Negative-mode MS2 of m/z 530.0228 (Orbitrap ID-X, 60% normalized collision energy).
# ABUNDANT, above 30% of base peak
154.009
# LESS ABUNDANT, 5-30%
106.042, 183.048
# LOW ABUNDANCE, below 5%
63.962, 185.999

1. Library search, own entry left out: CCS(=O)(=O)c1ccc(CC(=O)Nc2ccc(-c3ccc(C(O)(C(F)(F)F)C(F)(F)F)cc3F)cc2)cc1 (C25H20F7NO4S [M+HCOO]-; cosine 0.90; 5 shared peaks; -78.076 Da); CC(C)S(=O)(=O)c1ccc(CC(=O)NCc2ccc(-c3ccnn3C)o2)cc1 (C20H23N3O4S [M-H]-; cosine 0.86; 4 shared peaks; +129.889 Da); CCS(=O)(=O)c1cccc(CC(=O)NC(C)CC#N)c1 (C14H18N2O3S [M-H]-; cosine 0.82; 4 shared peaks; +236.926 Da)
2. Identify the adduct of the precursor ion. [M-H]-
3. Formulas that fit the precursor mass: C33H10FN3S2 (+0.1 ppm), C23H18Cl2F3NO4S (+2.8 ppm), C17H10F5N9O2S2 (-3.4 ppm); 315 CHNOPSFCl formulas within 5 ppm
4. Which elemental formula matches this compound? C23H18Cl2F3NO4S
5. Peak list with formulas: 183.048 C9H11O2S-
6. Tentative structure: c1ccc(-c2c(Cl)cc(NC(=O)Cc3ccc(S(=O)(=O)CC)cc3)cc2Cl)c(OC(F)(F)F)c1
